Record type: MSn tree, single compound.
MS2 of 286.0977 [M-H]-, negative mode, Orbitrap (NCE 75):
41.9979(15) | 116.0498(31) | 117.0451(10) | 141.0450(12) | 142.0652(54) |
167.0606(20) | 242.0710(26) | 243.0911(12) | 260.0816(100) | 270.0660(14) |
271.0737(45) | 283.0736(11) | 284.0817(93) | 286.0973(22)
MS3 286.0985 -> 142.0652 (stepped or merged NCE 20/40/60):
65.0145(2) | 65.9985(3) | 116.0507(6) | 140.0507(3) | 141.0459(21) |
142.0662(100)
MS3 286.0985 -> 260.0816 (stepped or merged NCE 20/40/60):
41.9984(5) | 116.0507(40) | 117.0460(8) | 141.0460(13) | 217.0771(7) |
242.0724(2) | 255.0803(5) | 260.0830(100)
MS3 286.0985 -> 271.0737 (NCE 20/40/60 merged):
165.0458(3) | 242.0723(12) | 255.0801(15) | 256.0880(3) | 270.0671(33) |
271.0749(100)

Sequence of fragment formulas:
C18H12N3O- -(C8H4N2O)-> C10H8N-
C18H12N3O- -(C2H2)-> C16H10N3O-
C18H12N3O- -(CH3)-> C17H9N3O-
{"formula": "C18H13N3O", "np_class": "Alkaloids > Tryptophan alkaloids > Carboline alkaloids", "smiles": "O=c1c2cnccc2cc2n1CCc1c-2[nH]c2ccccc12", "name": "Parvine", "main_family": "Rubiaceae"}
